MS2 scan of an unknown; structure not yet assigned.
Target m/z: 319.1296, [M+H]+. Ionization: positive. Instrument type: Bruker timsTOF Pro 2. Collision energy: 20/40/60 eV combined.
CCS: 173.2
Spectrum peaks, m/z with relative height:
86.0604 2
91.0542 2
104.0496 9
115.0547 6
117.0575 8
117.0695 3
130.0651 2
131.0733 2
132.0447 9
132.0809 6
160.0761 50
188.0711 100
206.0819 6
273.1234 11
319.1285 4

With [M+H]+ as the ion type, we get M = 319.1296 - 1.0073 = 318.1223.
Candidates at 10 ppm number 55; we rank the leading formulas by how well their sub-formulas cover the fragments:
C9H18N8O3S +0.2 ppm, 100%
C16H18N2O5 +2.4 ppm, 100%
C14H15FN6O2 -5.4 ppm, 100%
C10H19N6O4P +5.6 ppm, 100%
C9H16ClFN10 -2.7 ppm, 96%
Candidate C16H18N2O5 preferred (+2.4 ppm, RDBE 9); candidates such as C9H18N8O3S achieve the same coverage only with more heteroatom kinds.
With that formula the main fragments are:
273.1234 C15H17N2O3+, loss of formic acid (or H2O + CO) (CH2O2)
188.0711 C11H10NO2+, loss of C5H9NO3
160.0761 C10H10NO+, loss of C6H9NO4
132.0447 C8H6NO+, loss of C8H13NO4
104.0496 C7H6N+, loss of C9H13NO5
Assigned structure O=C(O)C1OCCC1NC(=O)c1cccc(N2CCCC2=O)c1; molecular formula C16H18N2O5.
